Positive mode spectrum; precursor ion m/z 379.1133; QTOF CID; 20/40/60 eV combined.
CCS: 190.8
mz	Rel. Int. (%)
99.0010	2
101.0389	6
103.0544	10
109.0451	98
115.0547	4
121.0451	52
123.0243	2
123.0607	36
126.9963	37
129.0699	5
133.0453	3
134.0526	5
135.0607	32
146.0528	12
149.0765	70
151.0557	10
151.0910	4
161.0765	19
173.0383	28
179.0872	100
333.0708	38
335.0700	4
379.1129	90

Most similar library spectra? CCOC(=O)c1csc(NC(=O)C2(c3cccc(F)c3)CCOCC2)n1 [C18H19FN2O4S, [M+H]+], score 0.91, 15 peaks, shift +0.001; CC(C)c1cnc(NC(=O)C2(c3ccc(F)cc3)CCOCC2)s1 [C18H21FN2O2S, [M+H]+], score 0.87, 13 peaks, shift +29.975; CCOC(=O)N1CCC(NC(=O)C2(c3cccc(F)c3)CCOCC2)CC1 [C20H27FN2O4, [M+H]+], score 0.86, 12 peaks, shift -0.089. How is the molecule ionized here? [M+H]+. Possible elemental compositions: C18H19FN2O4S (+2.8 ppm), C11H27N2O6PS2 (+3.2 ppm), C11H24Cl2N4O6 (-3.3 ppm), C12H24FO10P (-8.2 ppm); 151 CHNOPSFCl formulas within 10 ppm. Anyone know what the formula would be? C18H19FN2O4S. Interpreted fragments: 179.0872 C11H12FO+; 149.0765 C10H10F+; 109.0451 C7H6F+. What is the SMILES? CCOC(=O)c1csc(NC(=O)C2(c3ccc(F)cc3)CCOCC2)n1.
